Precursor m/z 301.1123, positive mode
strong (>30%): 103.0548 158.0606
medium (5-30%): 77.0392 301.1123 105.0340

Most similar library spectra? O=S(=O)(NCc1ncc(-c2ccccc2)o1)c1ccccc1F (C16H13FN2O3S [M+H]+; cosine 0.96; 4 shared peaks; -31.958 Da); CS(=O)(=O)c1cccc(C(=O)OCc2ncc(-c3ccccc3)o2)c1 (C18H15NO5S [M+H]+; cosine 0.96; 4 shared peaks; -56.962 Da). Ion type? [M+H]+. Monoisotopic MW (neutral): 300.1045. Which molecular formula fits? C15H16N4OS. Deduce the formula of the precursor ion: C15H17N4OS+. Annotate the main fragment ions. 158.0606 C10H8NO+, 77.0392 C6H5+. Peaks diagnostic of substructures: 77.0392 = phenyl. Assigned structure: CC(C)c1nc(SCc2ncc(-c3ccccc3)o2)n[nH]1. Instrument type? Bruker timsTOF Pro 2. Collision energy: stepped 20/40/60 eV. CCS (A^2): 174.6.
